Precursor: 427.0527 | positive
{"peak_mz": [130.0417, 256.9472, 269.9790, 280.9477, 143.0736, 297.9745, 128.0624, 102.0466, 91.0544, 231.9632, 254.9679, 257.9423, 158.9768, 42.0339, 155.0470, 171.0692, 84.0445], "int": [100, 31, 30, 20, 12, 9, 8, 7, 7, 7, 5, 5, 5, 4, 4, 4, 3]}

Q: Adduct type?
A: [M+H]+
Q: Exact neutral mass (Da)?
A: 426.0440
Q: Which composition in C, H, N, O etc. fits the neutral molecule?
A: C17H19IN2O3
Q: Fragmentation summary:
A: 297.9745 C11H9INO+; 280.9477 C11H6IO+; 269.9790 C10H9IN+; 231.9632 C7H7IN+; 91.0544 C7H7+
Q: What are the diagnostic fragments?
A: 91.0544 = benzyl/tropylium
Q: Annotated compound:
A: cyclopentyl 4-(3-iodophenyl)-6-methyl-2-oxo-1,2,3,4-tetrahydropyrimidine-5-carboxylate
Q: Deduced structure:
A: C1(C)=C(C(=O)OC2CCCC2)C(c2cccc(I)c2)NC(=O)N1
Q: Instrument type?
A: Orbitrap ID-X
Q: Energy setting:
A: 60% (normalized)
